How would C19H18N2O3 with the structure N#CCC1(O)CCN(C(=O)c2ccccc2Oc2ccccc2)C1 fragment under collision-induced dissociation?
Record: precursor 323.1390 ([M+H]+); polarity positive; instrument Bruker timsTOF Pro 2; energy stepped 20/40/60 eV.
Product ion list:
115.0550 : 78
141.0705 : 101 = C11H9+
168.0579 : 30 = C12H8O+
197.0605 : 999 = C13H9O2+
323.1398 : 201 = C19H19N2O3+
